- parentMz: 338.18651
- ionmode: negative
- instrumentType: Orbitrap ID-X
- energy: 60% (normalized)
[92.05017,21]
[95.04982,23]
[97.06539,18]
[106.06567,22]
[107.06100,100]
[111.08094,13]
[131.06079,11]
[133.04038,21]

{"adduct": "[M-H]-", "neutral_mass": "339.1947", "formula": "C20H25N3O2", "precursor_ion": "C20H24N3O2-", "fragments": "133.04038 C7H5N2O-, 131.06079 C8H7N2-, 111.08094 C7H11O-, 107.06100 C6H7N2-, 106.06567 C7H8N-, 97.06539 C6H9O-, 95.04982 C6H7O-, 92.05017 C6H6N-", "rdbe": "10"}
